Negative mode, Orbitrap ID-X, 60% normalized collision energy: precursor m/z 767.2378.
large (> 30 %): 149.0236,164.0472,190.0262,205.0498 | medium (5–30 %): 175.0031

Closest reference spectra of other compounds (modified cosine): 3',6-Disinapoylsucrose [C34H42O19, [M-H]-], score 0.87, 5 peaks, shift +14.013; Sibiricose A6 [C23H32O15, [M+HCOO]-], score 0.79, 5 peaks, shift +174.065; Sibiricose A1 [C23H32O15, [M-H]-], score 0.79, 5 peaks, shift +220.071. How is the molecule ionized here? [M-H]-. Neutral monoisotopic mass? 768.2477. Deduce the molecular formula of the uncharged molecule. C35H44O19. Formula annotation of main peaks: 205.0498 C11H9O4-, 190.0262 C10H6O4-, 164.0472 C9H8O3-, 149.0236 C8H5O3-. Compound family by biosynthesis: Shikimates and Phenylpropanoids > Lignans. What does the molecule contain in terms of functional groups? ester, phenol, alcohol, methoxy, glycoside, benzene ring. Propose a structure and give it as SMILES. COc1cc(C=CC(=O)OCC2OC(OC3(CO)OC(CO)C(O)C3OC(=O)C=Cc3cc(OC)c(OC)c(OC)c3)C(O)C(O)C2O)cc(OC)c1O. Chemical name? Tenuifoliside C.
